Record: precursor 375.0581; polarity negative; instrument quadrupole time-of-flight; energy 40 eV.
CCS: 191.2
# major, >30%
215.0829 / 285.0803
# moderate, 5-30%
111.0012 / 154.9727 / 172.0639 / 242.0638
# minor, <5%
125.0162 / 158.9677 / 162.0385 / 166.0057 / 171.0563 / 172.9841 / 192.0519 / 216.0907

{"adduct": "[M-H]-", "formula": "C18H17ClN2O3S", "smiles": "C1CN(C(C)=O)c2ccc(NC(=O)CS(=O)c3ccc(Cl)cc3)cc21"}
